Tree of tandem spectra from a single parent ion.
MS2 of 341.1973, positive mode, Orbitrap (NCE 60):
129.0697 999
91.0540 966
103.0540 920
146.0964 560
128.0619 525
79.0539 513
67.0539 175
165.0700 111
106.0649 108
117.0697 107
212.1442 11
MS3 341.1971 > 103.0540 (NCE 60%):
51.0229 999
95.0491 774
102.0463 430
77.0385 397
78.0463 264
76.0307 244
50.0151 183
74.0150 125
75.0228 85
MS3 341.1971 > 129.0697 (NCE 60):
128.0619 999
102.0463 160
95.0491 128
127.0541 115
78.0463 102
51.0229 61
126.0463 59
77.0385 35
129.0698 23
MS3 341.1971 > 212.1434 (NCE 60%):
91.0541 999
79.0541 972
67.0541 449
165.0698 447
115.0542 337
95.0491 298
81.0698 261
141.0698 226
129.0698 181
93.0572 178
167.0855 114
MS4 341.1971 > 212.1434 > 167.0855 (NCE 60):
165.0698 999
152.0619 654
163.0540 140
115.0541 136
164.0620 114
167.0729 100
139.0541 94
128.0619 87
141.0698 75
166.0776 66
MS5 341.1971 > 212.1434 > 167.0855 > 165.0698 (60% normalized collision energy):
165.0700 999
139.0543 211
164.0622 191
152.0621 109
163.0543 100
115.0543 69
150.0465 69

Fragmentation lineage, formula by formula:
C19H25N4O2+ -(C11H18N4O2)-> C8H7+
adduct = [M+H]+
formula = C19H24N4O2
smiles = O=C(NC1CC1)C(c1ccccc1)n1cc(C2(O)CCCCC2)nn1
